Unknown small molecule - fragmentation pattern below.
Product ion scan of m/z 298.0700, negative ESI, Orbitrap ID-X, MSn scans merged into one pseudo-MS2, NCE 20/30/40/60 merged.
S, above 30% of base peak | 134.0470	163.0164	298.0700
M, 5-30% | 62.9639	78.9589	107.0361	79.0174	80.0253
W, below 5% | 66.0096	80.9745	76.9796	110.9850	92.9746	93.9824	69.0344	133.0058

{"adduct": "[M-H]-", "neutral_mass": "299.0783", "precursor_ion": "C10H13N5O4P-", "formula": "C10H14N5O4P", "groups": "imidazole; pyrimidine", "smiles": "Nc1ncc2ncn(CC3(OCP(=O)(O)O)CC3)c2n1", "name": "Besifovir"}
